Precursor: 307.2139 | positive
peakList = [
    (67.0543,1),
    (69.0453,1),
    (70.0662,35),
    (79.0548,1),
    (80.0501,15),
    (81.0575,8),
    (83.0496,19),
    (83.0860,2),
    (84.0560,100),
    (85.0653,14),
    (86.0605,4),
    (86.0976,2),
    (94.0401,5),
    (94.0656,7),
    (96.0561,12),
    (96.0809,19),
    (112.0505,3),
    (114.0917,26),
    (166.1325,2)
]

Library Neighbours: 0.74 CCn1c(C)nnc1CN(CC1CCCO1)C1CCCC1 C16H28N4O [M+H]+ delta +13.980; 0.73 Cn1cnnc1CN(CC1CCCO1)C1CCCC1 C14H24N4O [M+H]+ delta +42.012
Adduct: [M+H]+
Formula: C16H26N4O2
Groups: amide; secondary amine; pyrazole
Smiles: C(NCC(=O)Nc1ccnn1C1CCCCC1)C1CCCO1
Name: N-(1-cyclohexyl-1H-pyrazol-5-yl)-2-{[(oxolan-2-yl)methyl]amino}acetamide
Instrument: Bruker timsTOF Pro 2
Collision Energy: 60 eV
